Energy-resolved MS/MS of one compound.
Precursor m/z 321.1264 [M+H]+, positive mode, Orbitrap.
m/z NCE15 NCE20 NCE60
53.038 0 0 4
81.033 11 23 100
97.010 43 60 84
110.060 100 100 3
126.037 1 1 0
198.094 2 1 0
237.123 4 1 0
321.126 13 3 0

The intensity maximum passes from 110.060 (C6H8NO+) at low energy to 81.033 (C5H5O+) at high energy.
Give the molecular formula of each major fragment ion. 110.060 C6H8NO+; 97.010 C5H5S+; 81.033 C5H5O+
Molecular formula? C16H20N2O3S
Output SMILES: O=C(NC1CCOCC1)N(Cc1ccoc1)Cc1cccs1
